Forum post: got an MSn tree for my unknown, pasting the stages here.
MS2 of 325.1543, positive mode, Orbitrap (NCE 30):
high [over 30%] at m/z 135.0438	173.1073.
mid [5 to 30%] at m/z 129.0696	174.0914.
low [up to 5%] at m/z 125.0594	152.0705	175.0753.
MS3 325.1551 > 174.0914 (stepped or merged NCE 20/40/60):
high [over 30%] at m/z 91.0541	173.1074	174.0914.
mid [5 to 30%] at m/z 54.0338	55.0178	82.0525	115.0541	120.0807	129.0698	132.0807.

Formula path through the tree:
C19H21N2O3+ -(C8H9NO2)-> C11H12NO+
ADDUCT: [M+H]+
FORMULA: C19H20N2O3
SMILES: C1(c2ccccc2)NC(=O)CCC1NC(=O)c1cccc(OC)c1
NAME: rac-3-methoxy-N-[(2R,3S)-6-oxo-2-phenylpiperidin-3-yl]benzamide
